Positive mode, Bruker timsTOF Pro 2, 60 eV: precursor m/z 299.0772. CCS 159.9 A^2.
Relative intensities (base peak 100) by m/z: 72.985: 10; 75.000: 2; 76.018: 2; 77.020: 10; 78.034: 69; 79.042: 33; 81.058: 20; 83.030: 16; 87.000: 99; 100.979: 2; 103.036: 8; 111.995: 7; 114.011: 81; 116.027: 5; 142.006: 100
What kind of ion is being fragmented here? [M+H]+. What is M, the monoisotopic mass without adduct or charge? 298.0696. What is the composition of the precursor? C11H15ClF3N2O2+. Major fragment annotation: 142.006 C6H5ClNO+, 114.011 C5H5ClN+, 111.995 C5H3ClN+, 103.036 C5H5F2+, 83.030 C2H5F2O+, 81.058 C5H7N+, 79.042 C5H5N+, 78.034 C5H4N+. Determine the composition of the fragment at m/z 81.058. C5H7N+. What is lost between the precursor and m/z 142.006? C5H10F3NO. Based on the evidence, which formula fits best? C11H14ClF3N2O2. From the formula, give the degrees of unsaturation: 4. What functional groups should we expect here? amide, alcohol, trifluoromethyl, aryl chloride. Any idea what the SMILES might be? CCC(NC(=O)c1cc(Cl)cn1C)C(O)C(F)(F)F.
